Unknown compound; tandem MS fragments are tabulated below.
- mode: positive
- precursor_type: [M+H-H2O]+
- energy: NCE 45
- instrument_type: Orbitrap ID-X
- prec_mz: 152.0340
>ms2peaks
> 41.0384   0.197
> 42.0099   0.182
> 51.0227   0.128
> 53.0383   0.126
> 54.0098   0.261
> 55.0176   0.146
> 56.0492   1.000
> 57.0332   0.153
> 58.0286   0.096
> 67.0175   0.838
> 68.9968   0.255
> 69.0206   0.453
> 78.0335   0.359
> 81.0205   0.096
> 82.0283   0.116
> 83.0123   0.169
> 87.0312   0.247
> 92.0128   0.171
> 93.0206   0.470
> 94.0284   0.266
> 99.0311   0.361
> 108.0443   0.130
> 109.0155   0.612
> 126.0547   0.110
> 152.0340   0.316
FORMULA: C7H7NO4
SMILES: COc1cc[nH]c(=O)c1C(=O)O
